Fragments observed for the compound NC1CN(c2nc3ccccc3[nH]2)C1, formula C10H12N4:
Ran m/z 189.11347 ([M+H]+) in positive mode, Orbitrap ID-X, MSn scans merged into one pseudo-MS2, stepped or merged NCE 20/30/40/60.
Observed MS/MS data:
s 30-100% | 146.07111 [C8H8N3+], 172.08686 [C10H10N3+], 189.11337 [C10H13N4+]
m 5-30% | 65.03847, 91.04154, 92.04931, 118.05237 [C7H6N2+], 119.06020 [C7H7N2+], 134.07116 [C7H8N3+], 160.08681 [C9H10N3+]
w 0-5% | 56.04935 [C3H6N+], 129.04454 [C8H5N2+], 132.06807, 133.06332 [C7H7N3+], 145.07589 [C9H9N2+]
